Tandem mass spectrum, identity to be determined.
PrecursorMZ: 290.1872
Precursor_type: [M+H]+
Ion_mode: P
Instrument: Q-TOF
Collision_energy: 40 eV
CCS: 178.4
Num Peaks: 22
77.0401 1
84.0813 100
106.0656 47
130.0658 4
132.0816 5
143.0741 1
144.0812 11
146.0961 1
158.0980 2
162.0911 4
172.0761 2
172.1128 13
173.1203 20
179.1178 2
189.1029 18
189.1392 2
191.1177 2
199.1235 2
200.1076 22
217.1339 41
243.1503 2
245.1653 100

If [M+H]+ is correct, the neutral compound is 290.1872 - 1.0073 = 289.1799 Da.
Of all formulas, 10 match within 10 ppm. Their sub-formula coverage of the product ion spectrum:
C9H23N9S +0.7 ppm, 37%
C16H23N3O2 +3.1 ppm, 99%
C11H24ClN7 +6.1 ppm, 45%
C9H20FN9O +8.4 ppm, 97%
C11H21F2N7 -9.4 ppm, 47%
Equal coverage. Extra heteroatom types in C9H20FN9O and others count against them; C16H23N3O2 stands (+3.1 ppm, RDBE 7).
Interpreting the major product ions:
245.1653 C15H21N2O+, loss of formamide (or NH3 + CO) (CH3NO)
217.1339 C13H17N2O+, loss of C3H7NO
200.1076 C13H14NO+, loss of C3H10N2O
106.0656 C7H8N+, loss of C9H16N2O2
84.0813 C5H10N+, loss of C11H14N2O2
Annotation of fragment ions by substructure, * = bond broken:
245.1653 *CCCCC(*)Nc1ccc(CC(=O)NCC)cc1
217.1339 *Cc1ccc(NC2CCCCNC2=O)cc1
106.0656 *Cc1ccc(N*)cc1
Which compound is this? N-ethyl-2-{4-[(2-oxoazepan-3-yl)amino]phenyl}acetamide, C16H23N3O2, SMILES CCNC(=O)Cc1ccc(NC2CCCCNC2=O)cc1.
